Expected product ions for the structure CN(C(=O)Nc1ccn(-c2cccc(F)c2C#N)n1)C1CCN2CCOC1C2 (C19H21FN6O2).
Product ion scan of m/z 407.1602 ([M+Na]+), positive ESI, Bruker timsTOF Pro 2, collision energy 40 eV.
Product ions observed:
100.1119 3
126.0932 2
144.0616 3
179.1161 79
251.0334 100
407.1575 14
Ion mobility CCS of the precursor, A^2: 195.0
